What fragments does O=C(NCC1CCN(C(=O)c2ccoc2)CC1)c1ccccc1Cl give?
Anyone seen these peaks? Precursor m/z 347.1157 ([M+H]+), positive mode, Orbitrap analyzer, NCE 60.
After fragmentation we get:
Big peaks	95.0124 [C5H3O2+] 138.9941 [C7H4ClO+]
Mid-size peaks	98.0960 [C6H12N+]
Small peaks	129.0098
